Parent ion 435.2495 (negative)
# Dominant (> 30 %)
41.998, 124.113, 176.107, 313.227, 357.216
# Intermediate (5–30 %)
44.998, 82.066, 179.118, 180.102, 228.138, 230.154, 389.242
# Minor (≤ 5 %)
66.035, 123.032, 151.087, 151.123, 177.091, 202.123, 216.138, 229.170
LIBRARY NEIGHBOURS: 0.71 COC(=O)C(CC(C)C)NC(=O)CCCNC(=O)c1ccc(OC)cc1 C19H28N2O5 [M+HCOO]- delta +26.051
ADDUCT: [M+HCOO]-
FORMULA: C22H34N2O4
FRAGMENTS: 357.216 C21H29N2O3-; 313.227 C20H29N2O-; 228.138 C15H18NO-; 179.118 C10H15N2O-; 176.107 C11H14NO-; 124.113 C8H14N-; 44.998 CHO2-; 41.998 CNO-
RDBE: 7
SMILES: COC(=O)C(CC(C)C)NC(=O)CCCNC(=O)c1ccc(C(C)(C)C)cc1
INSTRUMENT: Orbitrap ID-X, MSn scans merged into one pseudo-MS2
COLLISION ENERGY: NCE 15/20/40/60 merged
